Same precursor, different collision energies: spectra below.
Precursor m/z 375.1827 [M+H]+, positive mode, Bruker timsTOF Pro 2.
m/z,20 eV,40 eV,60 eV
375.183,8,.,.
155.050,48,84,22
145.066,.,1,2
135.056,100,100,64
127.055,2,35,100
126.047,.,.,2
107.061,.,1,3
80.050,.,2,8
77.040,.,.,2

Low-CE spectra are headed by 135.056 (C7H7N2O+); high-CE spectra are headed by 127.055 (C10H7+).
Question: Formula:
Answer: C22H22N4O2
Question: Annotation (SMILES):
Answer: C1CN(C(=O)c2cccc3ccccc23)CCN1C(=O)c1cnn2c1CCC2
Question: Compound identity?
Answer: 1-(naphthalene-1-carbonyl)-4-{4H,5H,6H-pyrrolo[1,2-b]pyrazole-3-carbonyl}piperazine
